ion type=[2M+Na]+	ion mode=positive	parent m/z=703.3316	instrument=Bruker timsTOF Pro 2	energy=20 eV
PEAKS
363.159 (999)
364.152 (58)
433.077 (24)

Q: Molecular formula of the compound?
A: C19H21FN4O
